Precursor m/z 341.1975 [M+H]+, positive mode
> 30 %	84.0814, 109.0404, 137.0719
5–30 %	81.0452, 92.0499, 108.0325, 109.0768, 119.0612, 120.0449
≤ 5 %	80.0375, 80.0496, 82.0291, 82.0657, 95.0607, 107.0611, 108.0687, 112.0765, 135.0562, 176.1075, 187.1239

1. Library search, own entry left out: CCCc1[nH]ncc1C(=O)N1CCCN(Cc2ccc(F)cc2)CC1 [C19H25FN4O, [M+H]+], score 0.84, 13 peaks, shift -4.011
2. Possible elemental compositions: C19H24N4O2 (+0.9 ppm), C12H24N10S (-1.1 ppm), C19H29FO2S (+8.8 ppm); 38 CHNOPSFCl formulas within 10 ppm
3. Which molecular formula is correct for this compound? C19H24N4O2
4. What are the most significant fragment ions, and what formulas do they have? 137.0719 C7H9N2O+; 119.0612 C7H7N2+; 109.0404 C5H5N2O+; 108.0325 C5H4N2O+; 84.0814 C5H10N+
5. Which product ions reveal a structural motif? 84.0814 = tetrahydropyridinium (piperidine type)
6. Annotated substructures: amide; benzene ring; piperidine; pyrazole
7. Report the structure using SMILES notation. C1CCN(C(=O)c2cn[nH]c2CCC)CC1C(=O)Nc1ccccc1
8. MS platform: Bruker timsTOF Pro 2
9. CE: 60 eV
10. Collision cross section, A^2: 184.1
